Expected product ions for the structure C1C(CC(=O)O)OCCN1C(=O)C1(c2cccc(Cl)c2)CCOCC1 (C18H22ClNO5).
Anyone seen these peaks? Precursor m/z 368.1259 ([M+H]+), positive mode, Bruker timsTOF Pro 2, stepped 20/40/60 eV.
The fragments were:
103.055 4 C8H7+
115.055 5 C9H7+
125.016 31 C7H6Cl+
128.071 7 C6H10NO2+
129.070 13 C10H9+
130.078 18 C10H10+
137.016 8 C8H6Cl+
139.031 12 C8H8Cl+
141.070 5 C11H9+
142.078 13 C11H10+
146.082 11 C6H12NO3+
151.031 15 C9H8Cl+
165.048 27 C10H10Cl+
177.047 14 C11H10Cl+
195.058 100 C11H12ClO+
368.127 16 C18H23ClNO5+
Ion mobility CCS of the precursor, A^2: 179.5
